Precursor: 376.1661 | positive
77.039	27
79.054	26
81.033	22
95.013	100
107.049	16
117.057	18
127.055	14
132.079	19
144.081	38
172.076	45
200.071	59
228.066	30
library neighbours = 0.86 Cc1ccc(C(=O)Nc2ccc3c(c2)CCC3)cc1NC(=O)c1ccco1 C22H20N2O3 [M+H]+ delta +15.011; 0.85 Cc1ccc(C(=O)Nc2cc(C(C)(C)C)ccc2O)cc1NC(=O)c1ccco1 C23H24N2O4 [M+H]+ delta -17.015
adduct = [M+H]+
candidate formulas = C15H26F4NO3P (+0.5 ppm), C22H21N3O3 (+1.4 ppm), C19H22FN3O4 (-1.6 ppm), C14H31ClNO6P (+2.9 ppm), C20H18FN7 (-5.2 ppm); 85 CHNOPSFCl formulas within 10 ppm
formula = C22H21N3O3
groups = amide, aniline nitrogen, benzene ring, furan
smiles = c1(C(=O)Nc2cccc3c2CCN3C)ccc(C)c(NC(=O)c2ccco2)c1
instrument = Bruker timsTOF Pro 2
collision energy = 60 eV
ccs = 183.1
